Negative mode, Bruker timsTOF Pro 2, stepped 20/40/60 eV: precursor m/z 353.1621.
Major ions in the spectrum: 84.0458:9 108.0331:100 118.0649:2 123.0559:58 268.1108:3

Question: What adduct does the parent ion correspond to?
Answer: [M-H]-
Question: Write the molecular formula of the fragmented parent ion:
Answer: C19H21N4O3-
Question: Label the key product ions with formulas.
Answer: 123.0559 C6H7N2O-, 108.0331 C5H4N2O-, 84.0458 C4H6NO-
Question: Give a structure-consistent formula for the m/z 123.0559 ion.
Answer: C6H7N2O-
Question: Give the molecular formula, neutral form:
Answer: C19H22N4O3
Question: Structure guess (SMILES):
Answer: COc1ncccc1NC(=O)NC(CN1CCCC1=O)c1ccccc1
Question: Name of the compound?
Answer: 3-(2-methoxypyridin-3-yl)-1-[2-(2-oxopyrrolidin-1-yl)-1-phenylethyl]urea
